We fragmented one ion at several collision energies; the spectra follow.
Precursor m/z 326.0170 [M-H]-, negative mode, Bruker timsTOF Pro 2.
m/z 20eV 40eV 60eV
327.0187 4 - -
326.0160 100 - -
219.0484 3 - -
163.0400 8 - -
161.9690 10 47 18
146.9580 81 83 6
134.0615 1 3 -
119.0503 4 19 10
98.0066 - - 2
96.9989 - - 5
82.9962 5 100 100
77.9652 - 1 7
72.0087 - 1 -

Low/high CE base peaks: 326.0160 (C13H12NO5S2-) / 82.9962 (C4H3S-).
List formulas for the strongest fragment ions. 161.9690 C4H4NO2S2-, 146.9580 C4H3O2S2-, 119.0503 C8H7O-, 82.9962 C4H3S-. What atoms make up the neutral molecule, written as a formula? C13H13NO5S2. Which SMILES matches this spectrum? O=C(O)C(Cc1ccc(O)cc1)NS(=O)(=O)c1ccsc1. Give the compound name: (2R)-3-(4-hydroxyphenyl)-2-(thiophene-3-sulfonamido)propanoic acid.
